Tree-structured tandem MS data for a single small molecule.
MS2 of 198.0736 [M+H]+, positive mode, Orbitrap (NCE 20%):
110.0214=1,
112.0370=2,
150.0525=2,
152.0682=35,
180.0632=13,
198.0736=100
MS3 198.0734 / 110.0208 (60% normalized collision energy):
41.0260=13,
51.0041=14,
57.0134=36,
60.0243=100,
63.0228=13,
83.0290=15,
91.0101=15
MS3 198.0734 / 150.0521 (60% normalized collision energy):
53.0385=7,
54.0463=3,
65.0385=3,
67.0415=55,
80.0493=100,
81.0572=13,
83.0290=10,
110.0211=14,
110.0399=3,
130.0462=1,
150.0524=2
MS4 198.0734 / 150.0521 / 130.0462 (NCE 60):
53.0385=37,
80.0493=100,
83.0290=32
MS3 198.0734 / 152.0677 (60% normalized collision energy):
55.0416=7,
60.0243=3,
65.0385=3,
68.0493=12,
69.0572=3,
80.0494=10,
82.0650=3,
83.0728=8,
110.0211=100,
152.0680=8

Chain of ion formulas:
C7H11F3NO2+, minus C4H8O2 gives C3H3F3N+
C7H11F3NO2+, minus CH4O2 gives C6H7F3N+, minus FH gives C6H6F2N+
C7H11F3NO2+, minus CH2O2 gives C6H9F3N+
1. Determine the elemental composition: C7H10F3NO2
2. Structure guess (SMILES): C(=O)(O)C1CCN(CC(F)(F)F)C1
3. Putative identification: 1-(2,2,2-trifluoroethyl)pyrrolidine-3-carboxylic acid
